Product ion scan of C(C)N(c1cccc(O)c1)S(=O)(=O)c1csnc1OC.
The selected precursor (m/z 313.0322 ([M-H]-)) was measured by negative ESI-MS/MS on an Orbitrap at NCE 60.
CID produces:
+++ [above 30% of base peak]: 114.0014 [C4H4NOS-], 83.9908 [C3H2NS-], 50.0031
++ [5-30%]: 120.0450 [C7H6NO-], 81.9752 [C3NS-]
+ [below 5%]: 188.0044, 156.0324, 134.0605 [C8H8NO-], 73.9700, 57.9751 [CNS-]
